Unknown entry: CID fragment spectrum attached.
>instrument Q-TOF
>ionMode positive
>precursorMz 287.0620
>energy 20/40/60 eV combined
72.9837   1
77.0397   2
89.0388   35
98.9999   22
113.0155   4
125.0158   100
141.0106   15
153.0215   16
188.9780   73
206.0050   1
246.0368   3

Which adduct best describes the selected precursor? [M+H]+. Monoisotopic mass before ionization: 286.0543. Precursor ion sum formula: C12H16ClN2O2S+. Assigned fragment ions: 188.9780 C7H6ClO2S+, 125.0158 C7H6Cl+, 89.0388 C7H5+. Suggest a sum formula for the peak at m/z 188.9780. C7H6ClO2S+. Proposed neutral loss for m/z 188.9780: C5H10N2. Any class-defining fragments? 125.0158 = chlorobenzyl, 77.0397 = phenyl. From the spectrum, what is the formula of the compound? C12H15ClN2O2S. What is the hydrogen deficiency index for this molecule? 6. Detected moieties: nitrile; sulfonamide; benzene ring; aryl chloride. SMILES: CCC(CC#N)NS(=O)(=O)c1ccc(C)cc1Cl.
